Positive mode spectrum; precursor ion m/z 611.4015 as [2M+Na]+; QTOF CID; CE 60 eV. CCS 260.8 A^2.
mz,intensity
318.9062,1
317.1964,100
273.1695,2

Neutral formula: C15H26N4O2. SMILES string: CC1C(N(C)CCO)CCN1C(=O)c1ccn(C(C)C)n1.
